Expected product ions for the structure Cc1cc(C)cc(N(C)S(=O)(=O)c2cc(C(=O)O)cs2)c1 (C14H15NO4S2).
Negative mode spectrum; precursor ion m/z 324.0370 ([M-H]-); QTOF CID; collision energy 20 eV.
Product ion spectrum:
STRONG: 134.0973 [C9H12N-]	198.0595 [C9H12NO2S-]
MEDIUM: 80.9802 [C4HS-]	216.0850
WEAK: 324.0367 [C14H14NO4S2-]
Collision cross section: 244.9
